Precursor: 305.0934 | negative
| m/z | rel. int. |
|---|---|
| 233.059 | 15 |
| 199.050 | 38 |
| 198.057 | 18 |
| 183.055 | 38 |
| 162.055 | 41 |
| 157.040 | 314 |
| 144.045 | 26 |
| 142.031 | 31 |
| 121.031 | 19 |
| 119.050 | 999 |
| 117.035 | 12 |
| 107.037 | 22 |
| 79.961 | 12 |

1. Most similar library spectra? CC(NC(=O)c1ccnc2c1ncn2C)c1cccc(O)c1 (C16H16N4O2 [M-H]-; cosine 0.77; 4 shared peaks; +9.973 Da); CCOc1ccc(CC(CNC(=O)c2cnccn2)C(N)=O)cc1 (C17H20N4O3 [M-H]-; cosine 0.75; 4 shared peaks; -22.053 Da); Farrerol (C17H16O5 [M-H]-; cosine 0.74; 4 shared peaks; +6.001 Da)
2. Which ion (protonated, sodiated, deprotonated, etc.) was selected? [M-H]-
3. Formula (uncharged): C18H14N2O3
4. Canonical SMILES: Oc1ccc(CCc2nc(-c3cc4ccccc4o3)no2)cc1
5. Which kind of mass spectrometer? Bruker timsTOF Pro 2
6. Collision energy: 40 eV
7. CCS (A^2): 276.3
